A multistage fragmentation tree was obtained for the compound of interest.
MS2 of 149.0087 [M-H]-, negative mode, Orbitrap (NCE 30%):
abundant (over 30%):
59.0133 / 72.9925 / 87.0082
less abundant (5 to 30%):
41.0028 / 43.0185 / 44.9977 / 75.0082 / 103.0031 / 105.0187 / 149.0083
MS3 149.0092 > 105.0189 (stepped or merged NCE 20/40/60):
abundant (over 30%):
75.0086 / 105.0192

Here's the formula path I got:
C4H5O6- -(CO2)-> C3H5O4-
formula	C4H6O6
class	Organooxygen compounds / Carbohydrates and carbohydrate conjugates
np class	Fatty acids; Fatty Acids and Conjugates
name	Tartaric acid
smiles	O=C(O)C(O)C(O)C(=O)O
